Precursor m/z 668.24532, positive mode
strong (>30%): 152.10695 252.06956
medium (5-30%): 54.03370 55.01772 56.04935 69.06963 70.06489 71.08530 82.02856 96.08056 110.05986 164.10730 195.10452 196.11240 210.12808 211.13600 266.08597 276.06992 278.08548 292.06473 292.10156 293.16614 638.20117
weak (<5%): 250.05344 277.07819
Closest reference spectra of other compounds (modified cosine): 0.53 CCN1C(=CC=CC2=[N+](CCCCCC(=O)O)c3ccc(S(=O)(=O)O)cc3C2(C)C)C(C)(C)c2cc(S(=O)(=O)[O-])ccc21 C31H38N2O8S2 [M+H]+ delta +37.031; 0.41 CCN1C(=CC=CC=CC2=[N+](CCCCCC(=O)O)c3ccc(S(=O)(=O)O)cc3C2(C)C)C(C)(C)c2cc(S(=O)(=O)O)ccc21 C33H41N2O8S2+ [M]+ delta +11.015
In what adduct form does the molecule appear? [M]+
State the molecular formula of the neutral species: C34H42N3O7S2+
What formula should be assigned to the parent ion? C34H42N3O7S2+
What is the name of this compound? Cy3-YNE
Propose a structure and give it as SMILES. C#CCNC(=O)CCCCC[N+]1=C(C=CC=C2N(CC)c3ccc(S(=O)(=O)O)cc3C2(C)C)C(C)(C)c2cc(S(=O)(=O)O)ccc21
MS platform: Orbitrap ID-X
CE: 45% (normalized)
